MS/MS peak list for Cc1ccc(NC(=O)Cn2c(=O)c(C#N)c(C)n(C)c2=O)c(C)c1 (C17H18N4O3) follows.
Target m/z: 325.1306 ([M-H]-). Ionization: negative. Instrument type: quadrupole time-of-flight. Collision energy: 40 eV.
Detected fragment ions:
79.030 100
121.040 82
203.082 58
64.006 12
164.046 11
325.130 10
120.033 7
204.041 6
176.046 5
65.998 5
119.025 4
148.051 4
